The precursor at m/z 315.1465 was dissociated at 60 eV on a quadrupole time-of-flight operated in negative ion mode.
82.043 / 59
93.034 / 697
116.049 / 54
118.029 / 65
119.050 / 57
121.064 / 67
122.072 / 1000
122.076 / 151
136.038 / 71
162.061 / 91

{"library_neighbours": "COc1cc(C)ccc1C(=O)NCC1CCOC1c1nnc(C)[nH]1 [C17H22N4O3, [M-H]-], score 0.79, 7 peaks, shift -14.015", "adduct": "[M-H]-", "candidate_formulas": "C8H22ClFN8O2 (-0.2 ppm), C16H20N4O3 (+0.7 ppm), C10H25ClN4O5 (+7.7 ppm); 38 CHNOPSFCl formulas within 10 ppm", "formula": "C16H20N4O3", "fragments": "122.072 C6H8N3-, 118.029 C7H4NO-, 93.034 C6H5O-", "smiles": "COc1ccccc1C(=O)NCC1CCC(c2nc(C)n[nH]2)O1", "name": "2-methoxy-N-{[(2R,5S)-5-(3-methyl-1H-1,2,4-triazol-5-yl)oxolan-2-yl]methyl}benzamide"}
